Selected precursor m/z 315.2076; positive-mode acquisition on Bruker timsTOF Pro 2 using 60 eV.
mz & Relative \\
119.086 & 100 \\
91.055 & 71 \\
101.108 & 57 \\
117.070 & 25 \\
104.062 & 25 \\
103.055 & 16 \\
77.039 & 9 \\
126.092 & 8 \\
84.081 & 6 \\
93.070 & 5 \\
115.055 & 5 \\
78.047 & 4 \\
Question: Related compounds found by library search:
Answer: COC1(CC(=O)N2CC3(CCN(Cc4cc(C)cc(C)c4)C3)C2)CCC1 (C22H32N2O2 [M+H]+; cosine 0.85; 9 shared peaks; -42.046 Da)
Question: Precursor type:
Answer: [M+H]+
Question: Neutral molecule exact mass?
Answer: 314.1994
Question: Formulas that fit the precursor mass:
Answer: C17H31O3P (-2.4 ppm), C10H28FN6O2P (+2.5 ppm), C19H26N2O2 (+2.8 ppm), C18H31ClO2 (-3.0 ppm), C16H27F5 (-9.4 ppm); 19 CHNOPSFCl formulas within 10 ppm
Question: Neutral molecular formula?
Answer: C19H26N2O2
Question: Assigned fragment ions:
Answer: 126.092 C7H12NO+; 119.086 C9H11+; 117.070 C9H9+; 104.062 C8H8+; 103.055 C8H7+; 101.108 C5H13N2+; 91.055 C7H7+; 77.039 C6H5+
Question: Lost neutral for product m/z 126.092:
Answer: C12H15NO
Question: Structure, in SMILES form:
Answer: CCc1ccc(CC(=O)N2CCCN(C(=O)C3CC3)CC2)cc1
